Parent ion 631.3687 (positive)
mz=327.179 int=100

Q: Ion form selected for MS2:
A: [2M+Na]+
Q: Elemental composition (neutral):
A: C16H24N4O2
Q: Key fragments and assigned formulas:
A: 327.179 C16H24N4NaO2+
Q: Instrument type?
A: Bruker timsTOF Pro 2
Q: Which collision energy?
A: 40 eV
Q: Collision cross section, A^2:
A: 252.8
